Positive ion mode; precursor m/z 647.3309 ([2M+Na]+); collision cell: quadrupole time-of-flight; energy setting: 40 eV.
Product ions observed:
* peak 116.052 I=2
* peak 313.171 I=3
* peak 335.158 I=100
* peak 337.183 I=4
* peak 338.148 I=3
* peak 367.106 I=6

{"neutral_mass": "312.1699", "precursor_ion": "C32H40N12NaO2+", "fragments": "335.158 C16H20N6NaO+", "formula": "C16H20N6O", "rdbe": "10", "groups": "amide; piperazine", "smiles": "n1cnc2cncc(N3CCN(C(=O)C4CC4C4CC4)CC3)n12"}
